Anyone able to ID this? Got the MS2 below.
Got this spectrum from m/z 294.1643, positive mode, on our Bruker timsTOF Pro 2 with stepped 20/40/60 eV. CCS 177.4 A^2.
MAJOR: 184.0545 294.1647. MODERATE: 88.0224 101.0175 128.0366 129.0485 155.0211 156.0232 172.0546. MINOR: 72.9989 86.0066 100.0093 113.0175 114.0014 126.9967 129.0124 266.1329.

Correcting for [M+H]+, the parent compound comes out at 294.1643 - 1.0073 = 293.1570 Da.
Of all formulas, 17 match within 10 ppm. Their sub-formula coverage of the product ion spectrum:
C15H23N3OS +2.9 ppm, 92%
C14H25ClFNO2 +4.2 ppm, 64%
C13H25FNO3P +4.8 ppm, 65%
Peak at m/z 86.0066: consistent with C3H4NS+ from C15H23N3OS, impossible for C13H25FNO3P.
Record: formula C15H23N3OS; mass accuracy +2.9 ppm; RDBE 6; chosen by fragment support.
So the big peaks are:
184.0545 C7H10N3OS+, loss of C8H14
172.0546 C6H10N3OS+, loss of C9H14
156.0232 C5H6N3OS+, loss of C10H18
129.0485 C5H9N2S+, loss of C10H15NO
126.9967 C4H3N2OS+, loss of C11H21N
114.0014 C4H4NOS+, loss of C11H20N2
101.0175 C3H5N2S+, loss of C12H19NO
Cleavage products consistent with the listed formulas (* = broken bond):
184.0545 *CN(*)C(=O)c1cnc(NCC)s1
172.0546 *N(*)C(=O)c1cnc(NCC)s1
129.0485 *c1cnc(NCC)s1
126.9967 *Nc1ncc(C(*)=O)s1
Match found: C15H23N3OS / C1(C(C)C)N(C(=O)c2cnc(NCC)s2)CC12CCC2
